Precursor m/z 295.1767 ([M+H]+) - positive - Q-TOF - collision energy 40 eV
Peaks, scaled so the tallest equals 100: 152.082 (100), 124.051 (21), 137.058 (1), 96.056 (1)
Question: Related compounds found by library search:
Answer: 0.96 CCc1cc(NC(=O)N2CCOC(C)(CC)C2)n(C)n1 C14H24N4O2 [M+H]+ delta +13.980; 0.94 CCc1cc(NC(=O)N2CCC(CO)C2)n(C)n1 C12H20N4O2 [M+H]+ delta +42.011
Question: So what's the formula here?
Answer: C14H22N4O3
Question: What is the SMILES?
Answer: CCc1cc(NC(=O)N2CCOC3(CCOC3)C2)n(C)n1
